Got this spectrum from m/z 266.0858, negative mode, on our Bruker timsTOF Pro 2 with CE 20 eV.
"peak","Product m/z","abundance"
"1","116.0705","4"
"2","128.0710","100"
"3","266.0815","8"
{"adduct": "[M-H]-", "candidate_formulas": "C13H17NO3S (+0.6 ppm), C10H19Cl2N3O (+9.6 ppm), C11H16F3NOS (+9.8 ppm); 19 CHNOPSFCl formulas within 10 ppm", "formula": "C13H17NO3S", "fragments": "128.0710 C6H10NO2-; 116.0705 C5H10NO2-", "smiles": "Cc1ccc(CC(=O)N2CCCC(C(=O)O)C2)s1"}
